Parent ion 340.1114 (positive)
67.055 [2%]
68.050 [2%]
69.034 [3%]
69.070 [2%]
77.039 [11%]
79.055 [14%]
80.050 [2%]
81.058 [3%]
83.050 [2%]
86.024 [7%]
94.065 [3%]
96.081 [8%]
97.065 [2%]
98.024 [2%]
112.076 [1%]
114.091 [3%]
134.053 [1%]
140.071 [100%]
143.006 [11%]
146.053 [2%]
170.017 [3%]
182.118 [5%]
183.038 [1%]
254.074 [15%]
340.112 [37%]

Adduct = [M+H]+
Neutral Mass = 339.1037
Formula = C17H19ClFNO3
Fragments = 254.074 C13H14ClFNO+, 143.006 C7H5ClF+, 140.071 C7H10NO2+
Smiles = c1cc(C2OCCC2C(=O)N2CC(O)(C3CC3)C2)cc(F)c1Cl
Name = 1-[(2R,3R)-2-(4-chloro-3-fluorophenyl)oxolane-3-carbonyl]-3-cyclopropylazetidin-3-ol
Instrument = Bruker timsTOF Pro 2
Collision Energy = 20/40/60 eV combined
Ccs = 182.0
